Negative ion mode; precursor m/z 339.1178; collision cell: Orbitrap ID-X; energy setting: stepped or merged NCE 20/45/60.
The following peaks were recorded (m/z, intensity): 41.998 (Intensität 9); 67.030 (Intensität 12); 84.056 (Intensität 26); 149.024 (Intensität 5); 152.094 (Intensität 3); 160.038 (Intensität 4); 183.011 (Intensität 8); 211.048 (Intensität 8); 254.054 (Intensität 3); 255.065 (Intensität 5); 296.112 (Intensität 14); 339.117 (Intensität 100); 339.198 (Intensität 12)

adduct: [M-H]-
formula: C14H15F3N6O
neutral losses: CHNO (isocyanic acid) to 296.112
diagnostic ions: 41.998 = cyanate
groups: amide, primary amine, aniline nitrogen, benzene ring, pyrimidine, trifluoromethyl
smiles: NCCNc1ncc(C(N)=O)c(Nc2cccc(C(F)(F)F)c2)n1
name: Syk Inhibitor II
